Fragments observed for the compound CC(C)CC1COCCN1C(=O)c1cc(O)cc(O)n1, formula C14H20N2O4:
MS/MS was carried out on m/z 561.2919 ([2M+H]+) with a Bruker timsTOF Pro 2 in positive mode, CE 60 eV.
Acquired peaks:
INTENSE, 30-100%	138.019 [C6H4NO3+], 181.061 [C8H9N2O3+]
MODERATE, 5-30%	110.024 [C5H4NO2+], 137.035 [C6H5N2O2+], 156.030, 199.072 [C8H11N2O4+], 281.150 [C14H21N2O4+]
FAINT, 0-5%	128.035, 211.071 [C9H11N2O4+]
CCS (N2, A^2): 233.9
